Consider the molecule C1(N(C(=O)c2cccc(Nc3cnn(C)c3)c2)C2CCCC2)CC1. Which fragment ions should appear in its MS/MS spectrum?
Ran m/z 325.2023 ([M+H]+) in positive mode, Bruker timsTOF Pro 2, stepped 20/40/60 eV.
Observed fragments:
Tall (>30%): 200.0832 [C11H10N3O+]
Medium (5-30%): 172.0876 [C10H10N3+], 155.0611 [C10H7N2+], 157.0642 [C11H9O+], 145.0766 [C9H9N2+], 325.2032 [C19H25N4O+], 104.0502 [C7H6N+], 171.0798 [C12H11O+]
CCS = 180.2
